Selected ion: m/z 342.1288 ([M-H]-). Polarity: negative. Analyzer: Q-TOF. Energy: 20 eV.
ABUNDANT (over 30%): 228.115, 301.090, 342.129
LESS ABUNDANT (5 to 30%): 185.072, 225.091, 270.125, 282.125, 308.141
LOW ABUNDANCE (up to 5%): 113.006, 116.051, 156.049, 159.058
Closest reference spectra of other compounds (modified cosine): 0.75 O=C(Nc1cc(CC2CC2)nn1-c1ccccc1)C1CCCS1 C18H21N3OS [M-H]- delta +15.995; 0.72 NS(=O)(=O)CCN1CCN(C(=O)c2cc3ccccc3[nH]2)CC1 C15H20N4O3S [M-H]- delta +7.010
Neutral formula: C18H21N3O2S
Which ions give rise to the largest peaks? 301.090 C15H15N3O2S-, 270.125 C15H16N3O2-, 228.115 C13H14N3O-, 185.072 C11H9N2O-
Moieties: amide, thioether, benzene ring, indole, piperazine
Annotated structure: C=CCSCC(=O)N1CCN(C(=O)c2cc3ccccc3[nH]2)CC1
